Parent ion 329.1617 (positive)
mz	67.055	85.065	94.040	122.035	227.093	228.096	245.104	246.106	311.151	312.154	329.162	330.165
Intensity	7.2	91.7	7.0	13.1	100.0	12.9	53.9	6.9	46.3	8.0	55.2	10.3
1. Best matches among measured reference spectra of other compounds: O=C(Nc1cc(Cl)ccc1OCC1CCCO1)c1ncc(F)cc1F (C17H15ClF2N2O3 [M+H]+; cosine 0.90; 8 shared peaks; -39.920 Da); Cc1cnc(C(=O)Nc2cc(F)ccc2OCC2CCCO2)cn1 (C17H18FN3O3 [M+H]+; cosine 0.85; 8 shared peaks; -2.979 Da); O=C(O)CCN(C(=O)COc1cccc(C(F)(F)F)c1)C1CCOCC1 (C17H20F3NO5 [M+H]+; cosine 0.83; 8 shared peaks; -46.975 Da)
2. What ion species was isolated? [M+H]+
3. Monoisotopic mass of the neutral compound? 328.1535
4. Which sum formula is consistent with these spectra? C17H20N4O3
5. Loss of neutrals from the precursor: H2O (water) to 311.151
6. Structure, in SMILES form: Cc1ccc(NC(=O)c2nccnc2N)c(OCC2CCCO2)c1
7. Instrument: Bruker timsTOF Pro 2
8. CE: 20 eV
9. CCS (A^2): 184.4
